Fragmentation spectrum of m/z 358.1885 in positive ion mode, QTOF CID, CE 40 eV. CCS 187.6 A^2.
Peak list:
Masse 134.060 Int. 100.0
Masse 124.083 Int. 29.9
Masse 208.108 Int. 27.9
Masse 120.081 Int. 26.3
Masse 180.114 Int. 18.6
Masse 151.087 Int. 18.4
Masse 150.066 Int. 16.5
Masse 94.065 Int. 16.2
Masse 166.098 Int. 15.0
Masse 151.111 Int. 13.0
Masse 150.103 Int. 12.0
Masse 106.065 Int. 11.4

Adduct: [M+H]+
Neutral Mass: 357.1801
Precursor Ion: C18H24N5O3+
Fragments: 180.114 C9H14N3O+, 166.098 C8H12N3O+, 151.087 C8H11N2O+, 150.103 C8H12N3+, 150.066 C7H8N3O+
Formula: C18H23N5O3
Groups: methoxy, furan
Smiles: COCCn1nnc2c1CC(c1nc(-c3occc3C(C)C)no1)CC2
